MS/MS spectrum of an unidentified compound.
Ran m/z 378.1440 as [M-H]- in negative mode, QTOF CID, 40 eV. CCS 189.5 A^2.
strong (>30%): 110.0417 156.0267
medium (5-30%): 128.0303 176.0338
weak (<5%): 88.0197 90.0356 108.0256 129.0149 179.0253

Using [M-H]-, the arithmetic 378.1440 + 1.0073 gives 379.1513 Da for M.
Mass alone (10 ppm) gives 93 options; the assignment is C19H20F3N3O2, error +1.4 ppm, RDBE 10.
Observed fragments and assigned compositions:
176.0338 C7H5F3NO-, loss of C12H14N2O
156.0267 C7H4F2NO-, loss of C12H15FN2O
128.0303 C6H4F2N-, loss of C13H15FN2O2
Fragment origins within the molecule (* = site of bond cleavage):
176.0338 *Cn1cc(C(F)(F)F)ccc1=O
The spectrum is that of 2-[2-oxo-5-(trifluoromethyl)-1,2-dihydropyridin-1-yl]-N-[2-(1,2,3,4-tetrahydroisoquinolin-2-yl)ethyl]acetamide, C19H20F3N3O2, SMILES O=C(Cn1cc(C(F)(F)F)ccc1=O)NCCN1CCc2ccccc2C1.
